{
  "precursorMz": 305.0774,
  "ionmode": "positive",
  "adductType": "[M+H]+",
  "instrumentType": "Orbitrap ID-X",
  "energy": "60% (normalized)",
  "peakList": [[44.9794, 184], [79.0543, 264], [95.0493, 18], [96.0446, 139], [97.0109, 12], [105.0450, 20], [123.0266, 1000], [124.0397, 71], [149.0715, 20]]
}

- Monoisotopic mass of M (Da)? 304.0704
- What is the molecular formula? C15H16N2OS2
- Proposed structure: O=C(c1ccccn1)N1CCSC(c2cccs2)CC1
